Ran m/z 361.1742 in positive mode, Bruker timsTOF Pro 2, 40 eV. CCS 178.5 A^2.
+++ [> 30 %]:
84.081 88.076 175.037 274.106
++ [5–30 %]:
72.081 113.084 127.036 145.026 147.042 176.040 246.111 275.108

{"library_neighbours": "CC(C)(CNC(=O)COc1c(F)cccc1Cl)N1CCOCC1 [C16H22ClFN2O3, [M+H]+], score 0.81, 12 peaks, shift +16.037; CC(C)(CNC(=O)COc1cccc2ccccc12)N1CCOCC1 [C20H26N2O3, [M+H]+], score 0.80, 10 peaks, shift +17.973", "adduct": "[M+H]+", "formula": "C17H23F3N2O3", "neutral_losses": "C4H9NO (morpholine) to 274.106", "smiles": "c1c(OCC(=O)NCC(C)(C)N2CCOCC2)cccc1C(F)(F)F"}
